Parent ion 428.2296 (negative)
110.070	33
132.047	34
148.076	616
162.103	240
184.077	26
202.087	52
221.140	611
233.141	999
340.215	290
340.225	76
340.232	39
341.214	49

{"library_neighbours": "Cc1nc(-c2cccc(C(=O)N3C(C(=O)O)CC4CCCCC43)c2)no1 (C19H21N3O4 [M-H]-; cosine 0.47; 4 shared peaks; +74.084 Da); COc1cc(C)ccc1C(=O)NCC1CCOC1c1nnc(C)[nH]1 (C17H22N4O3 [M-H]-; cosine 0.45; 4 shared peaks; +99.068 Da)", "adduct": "[M+HCOO]-", "neutral_mass": "383.2321", "candidate_formulas": "C21H29N5O2 (-1.9 ppm), C13H31ClFN9O (-2.6 ppm), C14H31F2N7OS (+9.2 ppm), C16H35FN3O4P (-9.2 ppm), C17H35ClFN3O3 (-9.7 ppm); 34 CHNOPSFCl formulas within 10 ppm", "formula": "C21H29N5O2", "fragments": "340.215 C19H26N5O-; 233.141 C12H17N4O-; 221.140 C11H17N4O-; 162.103 C9H12N3-; 148.076 C9H10NO-", "smiles": "CC(=O)N(CCC(=O)NC1CCCn2nc(C(C)C)nc21)Cc1ccccc1", "instrument": "Bruker timsTOF Pro 2", "collision_energy": "40 eV", "ccs": "208.8"}
